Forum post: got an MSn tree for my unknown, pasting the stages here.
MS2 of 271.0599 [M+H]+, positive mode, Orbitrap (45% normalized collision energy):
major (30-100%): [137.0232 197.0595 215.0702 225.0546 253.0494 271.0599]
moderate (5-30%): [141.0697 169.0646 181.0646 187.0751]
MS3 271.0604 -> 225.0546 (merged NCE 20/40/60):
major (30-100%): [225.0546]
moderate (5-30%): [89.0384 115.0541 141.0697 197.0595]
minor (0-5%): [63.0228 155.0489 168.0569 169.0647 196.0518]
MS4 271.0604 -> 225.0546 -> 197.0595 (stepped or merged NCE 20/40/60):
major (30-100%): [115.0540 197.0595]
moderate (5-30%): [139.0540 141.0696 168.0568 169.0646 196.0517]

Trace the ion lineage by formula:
C15H11O5+ -(CH2O2)-> C14H9O3+ -(CO)-> C13H9O2+
Question: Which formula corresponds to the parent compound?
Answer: C15H10O5
Question: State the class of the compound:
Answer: Isoflavonoids
Question: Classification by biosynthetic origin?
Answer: Shikimates and Phenylpropanoids; Isoflavonoids; Isoflavones
Question: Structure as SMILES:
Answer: O=c1c(-c2ccc(O)c(O)c2)coc2cc(O)ccc12
Question: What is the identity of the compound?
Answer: 3',4',7-Trihydroxyisoflavone
Question: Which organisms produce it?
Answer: Streptomyces avermitilis, Dalbergia odorifera, among others
